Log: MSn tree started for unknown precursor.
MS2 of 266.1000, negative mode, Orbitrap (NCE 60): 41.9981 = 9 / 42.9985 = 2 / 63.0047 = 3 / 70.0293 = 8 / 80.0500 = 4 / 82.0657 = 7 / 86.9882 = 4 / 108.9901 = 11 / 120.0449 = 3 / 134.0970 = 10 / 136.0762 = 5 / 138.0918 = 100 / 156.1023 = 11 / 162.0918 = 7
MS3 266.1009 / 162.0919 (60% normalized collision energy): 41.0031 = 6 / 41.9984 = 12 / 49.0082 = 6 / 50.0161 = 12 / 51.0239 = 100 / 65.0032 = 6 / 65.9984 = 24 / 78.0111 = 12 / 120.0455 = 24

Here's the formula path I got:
C11H15F3NO3-, minus CH3F3O2 gives C10H12NO-
Question: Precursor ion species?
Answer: [M-H]-
Question: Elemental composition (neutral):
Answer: C11H16F3NO3
Question: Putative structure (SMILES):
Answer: O=C(O)CCC1CCCN(C(=O)CC(F)(F)F)C1
